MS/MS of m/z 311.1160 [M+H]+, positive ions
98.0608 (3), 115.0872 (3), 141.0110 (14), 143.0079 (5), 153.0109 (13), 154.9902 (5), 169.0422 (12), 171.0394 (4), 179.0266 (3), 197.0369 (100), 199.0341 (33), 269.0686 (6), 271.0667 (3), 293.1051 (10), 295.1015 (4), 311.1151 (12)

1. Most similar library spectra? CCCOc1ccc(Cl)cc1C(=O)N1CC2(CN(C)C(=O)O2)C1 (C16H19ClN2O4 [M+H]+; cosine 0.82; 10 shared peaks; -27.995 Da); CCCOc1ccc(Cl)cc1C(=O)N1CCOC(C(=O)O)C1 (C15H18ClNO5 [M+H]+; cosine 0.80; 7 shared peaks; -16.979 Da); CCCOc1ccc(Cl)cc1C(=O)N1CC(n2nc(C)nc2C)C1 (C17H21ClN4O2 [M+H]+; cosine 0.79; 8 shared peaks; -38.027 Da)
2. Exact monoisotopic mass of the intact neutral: 310.1084
3. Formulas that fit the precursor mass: C15H19ClN2O3 (+1.0 ppm), C11H12F2N8O (-4.8 ppm), C8H15F5N4O3 (+7.4 ppm), C14H16F2N4S (+7.6 ppm); 45 CHNOPSFCl formulas within 10 ppm
4. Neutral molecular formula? C15H19ClN2O3
5. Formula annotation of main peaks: 293.1051 C15H18ClN2O2+; 197.0369 C10H10ClO2+; 169.0422 C9H10ClO+; 153.0109 C8H6ClO+; 141.0110 C7H6ClO+
6. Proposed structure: CCCOc1ccc(Cl)cc1C(=O)NCC1CCC(=O)N1
7. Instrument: Bruker timsTOF Pro 2
8. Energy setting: 20 eV
9. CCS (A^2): 178.0
